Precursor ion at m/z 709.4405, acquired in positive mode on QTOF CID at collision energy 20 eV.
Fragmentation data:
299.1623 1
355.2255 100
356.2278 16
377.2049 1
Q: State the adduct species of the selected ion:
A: [2M+H]+
Q: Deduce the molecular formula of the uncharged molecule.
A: C19H26N6O
Q: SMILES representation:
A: CC(C)(C)n1cc(CNC2CC(=O)N(C3CC3)C2c2cccnc2)nn1
Q: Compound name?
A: (4R,5S)-4-{[(1-tert-butyl-1H-1,2,3-triazol-4-yl)methyl]amino}-1-cyclopropyl-5-(pyridin-3-yl)pyrrolidin-2-one
